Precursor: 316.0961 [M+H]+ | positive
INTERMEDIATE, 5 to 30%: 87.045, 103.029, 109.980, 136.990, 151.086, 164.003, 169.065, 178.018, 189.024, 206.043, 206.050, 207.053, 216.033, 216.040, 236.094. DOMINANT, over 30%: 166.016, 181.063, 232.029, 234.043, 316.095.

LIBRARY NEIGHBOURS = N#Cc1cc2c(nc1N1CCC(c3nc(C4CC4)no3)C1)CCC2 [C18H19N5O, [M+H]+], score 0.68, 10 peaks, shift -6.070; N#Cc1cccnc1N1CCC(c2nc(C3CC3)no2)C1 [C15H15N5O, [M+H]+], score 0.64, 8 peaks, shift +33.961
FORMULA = C15H14ClN5O
GROUPS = nitrile; pyridine; pyrrolidine; aryl chloride
SMILES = c1(Cl)cc(C#N)cnc1N1CCC(c2nc(C3CC3)no2)C1
INSTRUMENT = Bruker timsTOF Pro 2
COLLISION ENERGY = stepped 20/40/60 eV
CCS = 171.8
